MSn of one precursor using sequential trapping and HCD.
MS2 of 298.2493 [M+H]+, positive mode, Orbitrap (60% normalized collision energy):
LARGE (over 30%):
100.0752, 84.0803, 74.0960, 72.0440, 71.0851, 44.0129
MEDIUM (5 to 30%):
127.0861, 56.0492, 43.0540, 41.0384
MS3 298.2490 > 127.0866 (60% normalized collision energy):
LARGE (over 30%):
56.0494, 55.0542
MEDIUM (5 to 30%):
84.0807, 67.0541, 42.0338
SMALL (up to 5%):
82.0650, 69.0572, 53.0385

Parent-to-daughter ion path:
C16H32N3O2+ -(C10H21NO)-> C6H11N2O+
Question: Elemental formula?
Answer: C16H31N3O2
Question: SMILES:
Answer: CCC(CC)C(=O)N1CCC(NC(=O)N(CC)CC)CC1
